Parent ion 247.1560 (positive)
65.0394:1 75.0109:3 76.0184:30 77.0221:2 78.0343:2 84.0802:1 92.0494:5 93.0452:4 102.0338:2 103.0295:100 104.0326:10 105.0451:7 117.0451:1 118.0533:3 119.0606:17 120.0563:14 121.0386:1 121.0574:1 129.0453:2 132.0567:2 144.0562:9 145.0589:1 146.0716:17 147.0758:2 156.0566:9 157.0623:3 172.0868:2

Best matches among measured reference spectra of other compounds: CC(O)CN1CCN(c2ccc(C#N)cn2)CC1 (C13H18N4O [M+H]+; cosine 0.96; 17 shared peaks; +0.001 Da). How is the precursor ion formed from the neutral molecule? [M+H]+. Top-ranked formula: C13H18N4O. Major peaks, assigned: 146.0716 C8H8N3+, 103.0295 C6H3N2+, 76.0184 C5H2N+. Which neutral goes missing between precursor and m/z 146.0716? C5H11NO. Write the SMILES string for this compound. N#Cc1ccnc(N2CCN(CCCO)CC2)c1. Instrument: Bruker timsTOF Pro 2. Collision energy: 60 eV. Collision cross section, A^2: 162.4.
